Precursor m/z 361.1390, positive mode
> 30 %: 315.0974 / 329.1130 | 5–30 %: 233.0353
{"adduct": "[M+H]+", "formula": "C18H20N2O6", "class": "Hydropyridines", "name": "nitrendipine", "smiles": "CCOC(=O)C1=C(C)NC(C)=C(C(=O)OC)C1c1cccc([N+](=O)[O-])c1", "instrument": "Orbitrap ID-X", "collision_energy": "20% (normalized)"}
